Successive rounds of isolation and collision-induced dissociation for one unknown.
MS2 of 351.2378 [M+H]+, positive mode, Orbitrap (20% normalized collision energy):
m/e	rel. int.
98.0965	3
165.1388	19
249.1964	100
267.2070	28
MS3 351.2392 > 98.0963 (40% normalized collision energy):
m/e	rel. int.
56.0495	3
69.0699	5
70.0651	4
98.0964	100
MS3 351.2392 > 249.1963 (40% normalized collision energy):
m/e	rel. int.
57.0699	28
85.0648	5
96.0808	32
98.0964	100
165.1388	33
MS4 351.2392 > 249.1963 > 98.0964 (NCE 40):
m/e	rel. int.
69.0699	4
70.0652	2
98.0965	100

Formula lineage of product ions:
C18H31N4O3+ -(C12H19N3O3)-> C6H12N+
C18H31N4O3+ -(C3H6N2O2)-> C15H25N2O+ -(C9H13NO)-> C6H12N+
1. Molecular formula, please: C18H30N4O3
2. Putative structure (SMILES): Cc1noc(C2CC(O)CN2CC2CCN(C(=O)CC(C)C)CC2)n1
